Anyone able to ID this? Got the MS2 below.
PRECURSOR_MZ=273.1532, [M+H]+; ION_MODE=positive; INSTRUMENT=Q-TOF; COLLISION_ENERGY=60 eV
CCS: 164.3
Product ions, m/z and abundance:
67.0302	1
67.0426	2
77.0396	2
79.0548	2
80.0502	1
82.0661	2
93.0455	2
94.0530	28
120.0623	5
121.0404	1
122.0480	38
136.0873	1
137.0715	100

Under [M+H]+, neutral M equals 273.1532 - 1.0073 = 272.1459 Da.
Formula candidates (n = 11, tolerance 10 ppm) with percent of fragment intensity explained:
C12H18F2N4O +3.9 ppm, 100%
C15H17FN4 +8.1 ppm, 22%
C11H20N4O4 -9.3 ppm, 97%
Result: C12H18F2N4O explains the most MS/MS signal at +3.9 ppm, RDBE 5.
Assign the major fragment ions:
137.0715 C7H9N2O+, loss of C5H10F2N2
122.0480 C6H6N2O+, loss of C6H13F2N2
120.0623 C5H8F2N+, loss of C7H11N3O
94.0530 C5H6N2+, loss of C7H13F2N2O
Explained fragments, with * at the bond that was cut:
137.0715 *C(=O)c1cc(C(C)C)[nH]n1
120.0623 *C1CNCCC1(F)F
Match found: C12H18F2N4O / CC(C)c1cc(C(=O)NC2CNCCC2(F)F)n[nH]1
